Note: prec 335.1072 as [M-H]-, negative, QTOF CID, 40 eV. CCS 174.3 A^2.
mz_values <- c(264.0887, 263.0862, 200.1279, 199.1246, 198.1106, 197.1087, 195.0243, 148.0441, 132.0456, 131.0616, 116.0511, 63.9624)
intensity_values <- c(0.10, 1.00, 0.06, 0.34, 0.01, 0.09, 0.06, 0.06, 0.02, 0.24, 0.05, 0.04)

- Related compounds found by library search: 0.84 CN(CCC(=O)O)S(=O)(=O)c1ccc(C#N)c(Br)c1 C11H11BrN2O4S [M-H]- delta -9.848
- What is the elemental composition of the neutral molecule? C16H20N2O4S
- PRECURSOR_FORMULA: C16H19N2O4S-
- Name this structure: 3-[N-cyclopentyl-3-(cyanomethyl)benzenesulfonamido]propanoic acid
- Structure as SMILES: N#CCc1cccc(S(=O)(=O)N(CCC(=O)O)C2CCCC2)c1
